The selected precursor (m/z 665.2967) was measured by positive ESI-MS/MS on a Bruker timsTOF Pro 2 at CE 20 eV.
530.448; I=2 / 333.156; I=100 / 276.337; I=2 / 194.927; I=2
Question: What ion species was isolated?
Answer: [2M+H]+
Question: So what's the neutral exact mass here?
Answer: 332.1460
Question: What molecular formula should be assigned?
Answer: C14H19F3N4O2
Question: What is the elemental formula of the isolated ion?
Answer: C28H39F6N8O4+
